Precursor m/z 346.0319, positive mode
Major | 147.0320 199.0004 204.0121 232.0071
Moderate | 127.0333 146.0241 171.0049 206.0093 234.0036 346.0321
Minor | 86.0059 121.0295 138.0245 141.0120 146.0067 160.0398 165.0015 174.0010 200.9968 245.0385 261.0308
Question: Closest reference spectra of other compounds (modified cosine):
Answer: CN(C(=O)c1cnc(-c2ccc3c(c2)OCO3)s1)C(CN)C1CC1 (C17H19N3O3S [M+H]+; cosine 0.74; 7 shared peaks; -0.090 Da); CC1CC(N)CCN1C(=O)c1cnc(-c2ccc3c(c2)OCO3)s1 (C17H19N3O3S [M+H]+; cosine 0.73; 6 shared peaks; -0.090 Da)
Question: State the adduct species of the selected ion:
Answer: [M+H]+
Question: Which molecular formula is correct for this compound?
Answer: C15H11N3O3S2
Question: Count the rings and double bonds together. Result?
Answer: 12
Question: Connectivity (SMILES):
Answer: N(C)(C(=O)c1cnc(-c2ccc3c(c2)OCO3)s1)c1nccs1
Question: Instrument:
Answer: Bruker timsTOF Pro 2
Question: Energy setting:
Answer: 20/40/60 eV combined
Question: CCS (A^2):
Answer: 177.3
